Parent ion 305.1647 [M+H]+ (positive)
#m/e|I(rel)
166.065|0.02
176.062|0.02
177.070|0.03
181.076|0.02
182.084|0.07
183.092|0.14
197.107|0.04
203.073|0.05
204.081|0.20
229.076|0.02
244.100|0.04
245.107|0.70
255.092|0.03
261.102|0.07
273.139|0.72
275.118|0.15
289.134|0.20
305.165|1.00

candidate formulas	C12H21F5N2O (+0.1 ppm), C20H20N2O (-0.5 ppm), C7H19F3N8O2 (-2.9 ppm), C13H17FN8 (+4.6 ppm); 11 CHNOPSFCl formulas within 5 ppm
formula	C20H20N2O
smiles	COc1ccccc1Nc1c2c(nc3ccccc13)CCCC2
instrument	Orbitrap ID-X, MSn scans merged into one pseudo-MS2
collision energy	stepped or merged NCE 20/40/60
